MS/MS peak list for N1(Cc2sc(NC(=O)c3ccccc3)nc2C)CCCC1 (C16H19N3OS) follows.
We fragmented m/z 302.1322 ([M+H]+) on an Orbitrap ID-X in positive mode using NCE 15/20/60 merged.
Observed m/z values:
above 30% of base peak: 231.059; 105.033
5-30%: 95.049; 77.038; 72.080
below 5%: 165.070
